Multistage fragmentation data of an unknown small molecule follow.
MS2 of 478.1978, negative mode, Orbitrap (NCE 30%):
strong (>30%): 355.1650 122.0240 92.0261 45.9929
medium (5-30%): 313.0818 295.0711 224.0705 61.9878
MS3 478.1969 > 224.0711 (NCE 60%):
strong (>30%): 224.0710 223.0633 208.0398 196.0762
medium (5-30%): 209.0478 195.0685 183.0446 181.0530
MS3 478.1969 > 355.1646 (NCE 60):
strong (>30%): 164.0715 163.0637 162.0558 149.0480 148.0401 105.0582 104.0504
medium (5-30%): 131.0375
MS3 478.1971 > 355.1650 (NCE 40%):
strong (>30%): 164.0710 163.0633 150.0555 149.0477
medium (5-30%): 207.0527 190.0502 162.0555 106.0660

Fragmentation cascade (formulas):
C26H28N3O6- -(C12H18N2O4)-> C14H10NO2-
C26H28N3O6- -(C6H5NO2)-> C20H23N2O4-
C26H28N3O6- -(C6H5NO2)-> C20H23N2O4-
Adduct	[M-H]-
Formula	C26H29N3O6
Smiles	COC(=O)C1=C(C)NC(C)=C(C(=O)OCCN(C)Cc2ccccc2)C1c1cccc([N+](=O)[O-])c1
Name	Nicardipine
